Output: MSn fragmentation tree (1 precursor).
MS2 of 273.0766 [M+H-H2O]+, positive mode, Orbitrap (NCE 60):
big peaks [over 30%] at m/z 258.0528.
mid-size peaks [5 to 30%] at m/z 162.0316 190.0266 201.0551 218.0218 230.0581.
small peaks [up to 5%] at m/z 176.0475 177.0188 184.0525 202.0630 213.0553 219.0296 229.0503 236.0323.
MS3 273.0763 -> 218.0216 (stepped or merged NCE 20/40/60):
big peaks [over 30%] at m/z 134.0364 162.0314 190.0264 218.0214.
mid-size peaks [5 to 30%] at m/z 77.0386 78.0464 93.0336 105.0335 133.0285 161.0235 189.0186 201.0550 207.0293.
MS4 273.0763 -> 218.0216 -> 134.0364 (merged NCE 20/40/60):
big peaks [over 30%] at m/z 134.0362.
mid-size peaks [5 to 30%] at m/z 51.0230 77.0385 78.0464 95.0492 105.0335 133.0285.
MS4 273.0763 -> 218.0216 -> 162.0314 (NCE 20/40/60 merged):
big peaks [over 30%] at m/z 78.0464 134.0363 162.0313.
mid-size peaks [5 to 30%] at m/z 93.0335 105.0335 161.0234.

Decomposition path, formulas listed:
C15H13O5+ -(C4H7)-> C11H6O5+ -(C2O2)-> C9H6O3+
FORMULA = C15H14O6
CLASS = Naphthopyranones
SMILES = COc1cc(O)cc2cc3c(c(O)c12)C(=O)CC(C)(O)O3
NAME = O8-Demethylfonsecin B
MAIN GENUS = Aspergillus
